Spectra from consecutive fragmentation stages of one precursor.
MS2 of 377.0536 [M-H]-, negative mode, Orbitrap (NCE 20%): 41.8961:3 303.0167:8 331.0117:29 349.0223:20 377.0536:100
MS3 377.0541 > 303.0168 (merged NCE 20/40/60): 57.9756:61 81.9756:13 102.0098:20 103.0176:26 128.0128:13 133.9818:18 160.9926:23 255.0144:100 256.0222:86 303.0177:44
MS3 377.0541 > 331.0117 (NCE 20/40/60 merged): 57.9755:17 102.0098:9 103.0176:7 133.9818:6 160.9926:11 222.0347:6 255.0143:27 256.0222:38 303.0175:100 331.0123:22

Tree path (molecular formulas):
C16H14FN4O2S2- -(C3H6O2)-> C13H8FN4S2-
C16H14FN4O2S2- -(C2H6O)-> C14H8FN4OS2-
1. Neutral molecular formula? C16H15FN4O2S2
2. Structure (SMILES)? CCOC(=O)c1sc2nc(SC)nc(Nc3ccc(F)cc3)c2c1N
3. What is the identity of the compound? ethyl 5-amino-4-(4-fluoroanilino)-2-(methylsulfanyl)thieno[2,3-d]pyrimidine-6-carboxylate
